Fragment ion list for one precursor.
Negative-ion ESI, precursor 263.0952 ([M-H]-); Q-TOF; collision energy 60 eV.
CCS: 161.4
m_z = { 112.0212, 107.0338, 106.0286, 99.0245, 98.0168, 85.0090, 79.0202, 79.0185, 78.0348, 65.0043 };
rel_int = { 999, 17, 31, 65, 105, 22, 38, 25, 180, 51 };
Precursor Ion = C12H12FN4O2-
Fragments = 112.0212 C5H3FNO-, 106.0286 C6H4NO-, 78.0348 C5H4N-
Formula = C12H13FN4O2
Smiles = Cc1cc(NC(=O)Cn2cc(F)ccc2=O)n(C)n1
